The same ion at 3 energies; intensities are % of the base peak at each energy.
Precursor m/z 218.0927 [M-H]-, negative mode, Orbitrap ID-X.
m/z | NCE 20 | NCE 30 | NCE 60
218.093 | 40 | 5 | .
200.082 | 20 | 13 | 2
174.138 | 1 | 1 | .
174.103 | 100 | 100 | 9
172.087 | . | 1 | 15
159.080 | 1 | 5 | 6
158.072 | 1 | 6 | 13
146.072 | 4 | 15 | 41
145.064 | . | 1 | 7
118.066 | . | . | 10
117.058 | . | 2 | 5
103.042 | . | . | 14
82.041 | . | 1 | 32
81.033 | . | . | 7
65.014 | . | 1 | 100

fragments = 200.082 C11H10N3O-, 174.103 C10H12N3-, 172.087 C10H10N3-, 158.072 C9H8N3-, 146.072 C8H8N3-
formula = C11H13N3O2
smiles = Cc1nc2ccnn2c(C)c1CCC(=O)O
